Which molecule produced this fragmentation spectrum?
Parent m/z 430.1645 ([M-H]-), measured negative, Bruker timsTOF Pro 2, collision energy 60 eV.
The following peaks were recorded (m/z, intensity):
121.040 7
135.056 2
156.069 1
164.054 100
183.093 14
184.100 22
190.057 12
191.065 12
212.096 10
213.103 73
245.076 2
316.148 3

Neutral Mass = 431.1701
Precursor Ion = C22H28N3O2S2-
Fragments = 191.065 C10H11N2S-, 190.057 C10H10N2S-, 164.054 C9H10NS-
Formula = C22H29N3O2S2
Rdbe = 10
Groups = amide; alcohol; secondary amine; nitrile; thiophene
Smiles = CC(C)(CO)C(NCCC(=O)Nc1sc2c(c1C#N)CCCCC2)c1cccs1
